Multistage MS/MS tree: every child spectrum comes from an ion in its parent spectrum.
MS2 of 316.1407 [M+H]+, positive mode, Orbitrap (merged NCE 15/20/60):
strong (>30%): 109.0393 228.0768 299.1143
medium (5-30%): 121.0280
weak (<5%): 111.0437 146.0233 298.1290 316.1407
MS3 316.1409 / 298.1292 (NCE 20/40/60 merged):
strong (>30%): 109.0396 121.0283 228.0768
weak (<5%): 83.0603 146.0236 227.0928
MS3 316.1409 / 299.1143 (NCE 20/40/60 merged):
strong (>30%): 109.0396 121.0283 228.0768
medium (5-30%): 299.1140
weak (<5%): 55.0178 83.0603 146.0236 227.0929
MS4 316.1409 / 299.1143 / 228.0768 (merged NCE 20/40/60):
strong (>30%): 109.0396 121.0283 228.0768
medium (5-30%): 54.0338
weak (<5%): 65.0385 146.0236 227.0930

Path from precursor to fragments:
C15H18N5O3+, minus H2O gives C15H16N5O2+
C15H18N5O3+, minus H3N gives C15H15N4O3+, minus C3H5NO gives C12H10N3O2+
Determine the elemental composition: C15H17N5O3
Structural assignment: Cn1nccc1C(=O)Nc1ccc(C(=O)NCCC(N)=O)cc1
